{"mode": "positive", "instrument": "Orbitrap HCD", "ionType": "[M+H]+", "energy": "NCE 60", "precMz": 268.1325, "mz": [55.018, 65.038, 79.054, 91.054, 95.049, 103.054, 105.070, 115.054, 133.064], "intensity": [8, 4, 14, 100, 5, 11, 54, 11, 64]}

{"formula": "C17H17NO2", "groups": "amide; benzene ring", "smiles": "O1CCc2ccccc2C1C(=O)NCc1ccccc1"}
